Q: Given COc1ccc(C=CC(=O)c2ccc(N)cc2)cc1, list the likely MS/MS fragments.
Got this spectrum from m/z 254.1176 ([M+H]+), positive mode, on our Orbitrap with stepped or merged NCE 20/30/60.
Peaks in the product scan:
|Ion m/z|rel. int.|ion|
|---|---|---|
|65.0385|55|C5H5+|
|79.0541|72|C6H7+|
|90.0463|28|C7H6+|
|92.0493|169|C6H6N+|
|95.0490|23|C6H7O+|
|103.0541|73|C8H7+|
|105.0698|37|C8H9+|
|110.0600|36||
|118.0413|115|C8H6O+|
|120.0443|568|C7H6NO+|
|133.0648|375|C9H9O+|
|146.0599|37|C9H8NO+|
|161.0596|624|C10H9O2+|
|254.1175|999|C16H16NO2+|
